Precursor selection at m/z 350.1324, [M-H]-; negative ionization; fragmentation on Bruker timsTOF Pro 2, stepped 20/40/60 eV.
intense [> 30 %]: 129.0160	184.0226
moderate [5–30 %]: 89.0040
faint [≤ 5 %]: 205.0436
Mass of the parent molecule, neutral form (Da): 351.1394. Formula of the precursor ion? C17H18F2N3O3-. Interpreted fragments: 129.0160 C6H3F2O-. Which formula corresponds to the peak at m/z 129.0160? C6H3F2O-. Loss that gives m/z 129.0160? C11H15N3O2. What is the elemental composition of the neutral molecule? C17H19F2N3O3. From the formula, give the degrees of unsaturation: 9. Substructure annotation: amide, benzene ring, aryl fluoride. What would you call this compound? N-cyclohexyl-2-{5-[(3,5-difluorophenoxy)methyl]-1,2,4-oxadiazol-3-yl}acetamide. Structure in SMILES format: O=C(Cc1noc(COc2cc(F)cc(F)c2)n1)NC1CCCCC1.
